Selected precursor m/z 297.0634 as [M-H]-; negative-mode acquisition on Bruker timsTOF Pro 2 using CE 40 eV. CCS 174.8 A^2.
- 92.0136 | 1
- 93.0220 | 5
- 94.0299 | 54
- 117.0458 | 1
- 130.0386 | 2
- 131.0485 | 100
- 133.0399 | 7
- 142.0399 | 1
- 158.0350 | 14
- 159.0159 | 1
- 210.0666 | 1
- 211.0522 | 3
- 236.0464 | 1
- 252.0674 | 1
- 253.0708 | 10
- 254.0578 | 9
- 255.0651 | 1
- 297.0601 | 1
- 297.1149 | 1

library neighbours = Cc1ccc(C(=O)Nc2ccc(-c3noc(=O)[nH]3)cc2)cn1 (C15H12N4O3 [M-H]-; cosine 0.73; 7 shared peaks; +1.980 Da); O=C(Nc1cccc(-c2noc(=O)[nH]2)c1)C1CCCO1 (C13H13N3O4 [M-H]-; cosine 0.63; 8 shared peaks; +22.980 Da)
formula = C14H10N4O4
smiles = O=C(Nc1ccc(-c2noc(=O)[nH]2)cc1)c1ccc(O)nc1
